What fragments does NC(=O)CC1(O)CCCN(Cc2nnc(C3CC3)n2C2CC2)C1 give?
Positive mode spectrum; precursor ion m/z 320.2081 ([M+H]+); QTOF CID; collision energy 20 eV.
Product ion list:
	'150.1030','0.17' (C8H12N3+)
	'153.1033','0.03' (C8H13N2O+)
	'171.1134','1.00' (C8H15N2O2+)
	'285.1699','0.02' (C16H21N4O+)
	'302.1967','0.04' (C16H24N5O+)
	'320.2086','0.77' (C16H26N5O2+)
Ion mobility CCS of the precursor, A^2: 176.7
